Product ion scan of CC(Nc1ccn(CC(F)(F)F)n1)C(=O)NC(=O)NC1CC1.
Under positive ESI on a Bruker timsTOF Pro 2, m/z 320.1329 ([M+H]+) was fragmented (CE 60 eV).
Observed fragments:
81.046; 7
82.054; 14 = C4H6N2+
94.041; 7
108.057; 10
109.065; 27
122.072; 24
131.042; 4 = C5H5F2N2+
146.054; 5
166.059; 7 = C5H7F3N3+
172.069; 34
190.060; 7 = C7H7F3N3+
192.075; 100 = C7H9F3N3+
